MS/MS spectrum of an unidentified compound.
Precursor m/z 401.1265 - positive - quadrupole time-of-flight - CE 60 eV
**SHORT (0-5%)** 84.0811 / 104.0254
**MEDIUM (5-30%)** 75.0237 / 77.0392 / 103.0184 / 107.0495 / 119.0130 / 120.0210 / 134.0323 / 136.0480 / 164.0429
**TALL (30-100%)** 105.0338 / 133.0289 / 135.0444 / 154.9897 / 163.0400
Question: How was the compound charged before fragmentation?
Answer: [M+H]+
Question: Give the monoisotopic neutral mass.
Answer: 400.1190
Question: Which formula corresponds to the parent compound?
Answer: C21H21ClN2O4
Question: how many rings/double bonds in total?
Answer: 12
Question: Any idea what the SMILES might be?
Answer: COC(=O)c1cccc(C(=O)Nc2ccc(C(=O)N3CCCCC3)c(Cl)c2)c1
Question: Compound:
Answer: methyl 3-{[3-chloro-4-(piperidine-1-carbonyl)phenyl]carbamoyl}benzoate
